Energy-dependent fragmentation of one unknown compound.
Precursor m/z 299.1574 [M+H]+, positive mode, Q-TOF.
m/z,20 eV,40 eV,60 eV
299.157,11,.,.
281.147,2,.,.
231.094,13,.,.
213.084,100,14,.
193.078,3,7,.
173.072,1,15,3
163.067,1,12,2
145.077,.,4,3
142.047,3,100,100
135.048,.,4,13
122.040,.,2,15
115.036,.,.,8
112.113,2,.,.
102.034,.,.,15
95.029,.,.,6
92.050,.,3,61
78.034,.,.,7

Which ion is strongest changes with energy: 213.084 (C10H11F2N2O+) at the low end, 142.047 (C7H6F2N+) at the high end.
Q: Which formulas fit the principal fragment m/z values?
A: 231.094 C10H13F2N2O2+, 213.084 C10H11F2N2O+, 163.067 C9H8FN2+, 142.047 C7H6F2N+, 135.048 C8H6FN+, 122.040 C7H5FN+, 102.034 C7H4N+, 92.050 C6H6N+
Q: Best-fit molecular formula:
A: C15H20F2N2O2
Q: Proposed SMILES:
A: CCC1(C)COCCN1C(=O)C(F)(F)c1ncccc1C
